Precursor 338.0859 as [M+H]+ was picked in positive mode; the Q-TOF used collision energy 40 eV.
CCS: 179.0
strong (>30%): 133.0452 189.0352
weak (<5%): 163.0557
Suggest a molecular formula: C16H16FNO4S
Determine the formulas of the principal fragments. 189.0352 C11H6FO2+, 133.0452 C9H6F+
Structural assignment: O=C(NCC1CCS(=O)(=O)C1)c1ccc(-c2ccc(F)cc2)o1
